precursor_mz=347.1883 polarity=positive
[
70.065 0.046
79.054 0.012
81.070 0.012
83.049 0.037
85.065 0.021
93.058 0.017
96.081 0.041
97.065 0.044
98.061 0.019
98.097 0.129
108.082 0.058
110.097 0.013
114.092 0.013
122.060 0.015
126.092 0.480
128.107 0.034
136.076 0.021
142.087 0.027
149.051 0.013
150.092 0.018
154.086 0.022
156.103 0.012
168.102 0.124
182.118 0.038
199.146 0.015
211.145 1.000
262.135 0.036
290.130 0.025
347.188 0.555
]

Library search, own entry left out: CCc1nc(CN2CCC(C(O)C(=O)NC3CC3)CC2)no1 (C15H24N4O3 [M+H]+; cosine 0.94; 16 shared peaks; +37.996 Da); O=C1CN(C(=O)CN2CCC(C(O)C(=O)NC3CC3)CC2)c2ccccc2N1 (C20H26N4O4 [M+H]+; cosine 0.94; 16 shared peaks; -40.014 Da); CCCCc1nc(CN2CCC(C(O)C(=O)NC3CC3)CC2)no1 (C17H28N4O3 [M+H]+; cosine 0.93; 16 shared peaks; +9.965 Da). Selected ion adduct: [M+H]+. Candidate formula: C18H23FN4O2. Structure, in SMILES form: O=C(NC1CC1)C(O)C1CCN(Cc2nc3c(F)cccc3[nH]2)CC1. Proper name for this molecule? N-cyclopropyl-2-{1-[(4-fluoro-1H-1,3-benzodiazol-2-yl)methyl]piperidin-4-yl}-2-hydroxyacetamide. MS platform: Bruker timsTOF Pro 2. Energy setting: stepped 20/40/60 eV. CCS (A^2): 181.0.
